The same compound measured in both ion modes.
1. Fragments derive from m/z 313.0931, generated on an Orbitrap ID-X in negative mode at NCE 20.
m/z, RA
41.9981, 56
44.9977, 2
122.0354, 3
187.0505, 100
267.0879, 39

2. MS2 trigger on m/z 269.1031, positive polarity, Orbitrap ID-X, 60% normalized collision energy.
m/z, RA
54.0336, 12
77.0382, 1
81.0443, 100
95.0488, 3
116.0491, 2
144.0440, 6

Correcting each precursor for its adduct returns 268.0949 from 313.0931 as [M+HCOO]-; 268.0958 from 269.1031 as [M+H]+.
Formula: C14H12N4O2
Fragments: from the [M+HCOO]- precursor, 267.0879 C14H11N4O2-; 187.0505 C10H7N2O2-; 122.0354 C5H4N3O-; 41.9981 CNO-
Smiles: O=C(NCc1cnc[nH]1)c1cc(-c2ccccc2)no1
